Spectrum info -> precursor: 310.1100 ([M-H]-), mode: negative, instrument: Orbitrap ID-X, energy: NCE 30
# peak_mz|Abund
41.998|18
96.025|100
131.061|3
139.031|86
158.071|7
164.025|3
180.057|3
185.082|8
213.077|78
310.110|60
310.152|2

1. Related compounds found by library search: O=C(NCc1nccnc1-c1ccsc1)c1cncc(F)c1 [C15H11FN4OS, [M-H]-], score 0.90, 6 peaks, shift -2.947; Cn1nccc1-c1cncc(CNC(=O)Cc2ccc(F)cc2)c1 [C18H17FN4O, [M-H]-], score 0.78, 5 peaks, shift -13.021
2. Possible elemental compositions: C8H18FN7O3S (-1.0 ppm), C11H23ClN3O3P (+2.3 ppm), C16H14FN5O (-3.1 ppm); 18 CHNOPSFCl formulas within 5 ppm
3. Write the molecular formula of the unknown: C16H14FN5O
4. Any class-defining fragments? 41.998 = cyanate
5. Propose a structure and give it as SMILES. Cn1cc(-c2ncccc2CNC(=O)c2cncc(F)c2)cn1
